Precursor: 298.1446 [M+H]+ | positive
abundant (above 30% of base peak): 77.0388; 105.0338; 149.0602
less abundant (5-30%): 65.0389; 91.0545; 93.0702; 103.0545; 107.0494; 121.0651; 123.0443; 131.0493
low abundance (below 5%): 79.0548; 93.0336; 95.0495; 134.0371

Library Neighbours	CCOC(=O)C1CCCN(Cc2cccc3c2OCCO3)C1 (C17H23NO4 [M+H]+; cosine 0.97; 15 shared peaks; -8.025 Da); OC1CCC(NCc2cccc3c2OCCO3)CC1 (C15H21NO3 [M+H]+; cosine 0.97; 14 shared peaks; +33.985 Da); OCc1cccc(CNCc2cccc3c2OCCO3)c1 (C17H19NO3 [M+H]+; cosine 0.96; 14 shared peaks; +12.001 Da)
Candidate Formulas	C11H19N7OS (+0.5 ppm), C18H19NO3 (+2.8 ppm), C8H17F2N7O3 (+4.1 ppm); 25 CHNOPSFCl formulas within 10 ppm
Formula	C18H19NO3
Name	[(2,3-dihydro-1,4-benzodioxin-5-yl)methyl][(2,3-dihydro-1-benzofuran-2-yl)methyl]amine
Smiles	c1ccc2c(c1)CC(CNCc1cccc3c1OCCO3)O2
Instrument	Bruker timsTOF Pro 2
Collision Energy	60 eV
Ccs	170.5
